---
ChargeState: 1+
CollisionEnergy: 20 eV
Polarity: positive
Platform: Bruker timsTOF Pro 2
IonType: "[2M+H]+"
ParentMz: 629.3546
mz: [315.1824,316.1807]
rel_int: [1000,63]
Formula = C17H22N4O2
